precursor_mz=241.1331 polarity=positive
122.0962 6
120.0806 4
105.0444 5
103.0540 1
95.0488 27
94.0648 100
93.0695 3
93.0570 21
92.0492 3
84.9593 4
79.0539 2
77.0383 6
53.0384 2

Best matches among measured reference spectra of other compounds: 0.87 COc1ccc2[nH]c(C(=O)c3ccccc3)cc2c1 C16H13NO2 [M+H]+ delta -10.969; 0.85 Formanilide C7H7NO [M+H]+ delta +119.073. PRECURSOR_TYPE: [M+H]+. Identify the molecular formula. C15H16N2O. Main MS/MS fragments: 94.0648 C6H8N+, 93.0570 C6H7N+, 77.0383 C6H5+. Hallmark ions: 77.0383 = phenyl. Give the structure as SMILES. CCc1ccc(NC(=O)Nc2ccccc2)cc1. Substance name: INH14. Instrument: Orbitrap ID-X. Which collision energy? NCE 60.
